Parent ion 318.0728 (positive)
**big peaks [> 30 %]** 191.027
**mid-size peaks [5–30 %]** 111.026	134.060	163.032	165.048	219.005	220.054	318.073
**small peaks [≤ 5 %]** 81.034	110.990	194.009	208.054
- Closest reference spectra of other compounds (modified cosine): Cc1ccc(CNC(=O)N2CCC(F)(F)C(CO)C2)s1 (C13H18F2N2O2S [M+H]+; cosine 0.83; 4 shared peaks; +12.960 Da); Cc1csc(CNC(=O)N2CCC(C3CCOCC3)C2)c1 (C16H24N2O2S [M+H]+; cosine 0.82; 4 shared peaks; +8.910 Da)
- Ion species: [M+H]+
- Determine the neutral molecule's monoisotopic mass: 317.0657
- Which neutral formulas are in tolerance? C15H15N3OS2 (-0.4 ppm), C20H9F2NO (+1.0 ppm), C12H16NO7P (-2.9 ppm), C13H16ClNO6 (-3.4 ppm); 32 CHNOPSFCl formulas within 5 ppm
- Formula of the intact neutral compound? C15H15N3OS2
- Exercise: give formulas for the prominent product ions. 219.005 C10H7N2S2+, 191.027 C9H7N2OS+, 165.048 C8H9N2S+
- Annotation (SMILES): Cc1nc(-n2cccc2)sc1C(=O)NCCc1ccsc1
- Instrument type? Orbitrap ID-X
- Energy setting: NCE 30
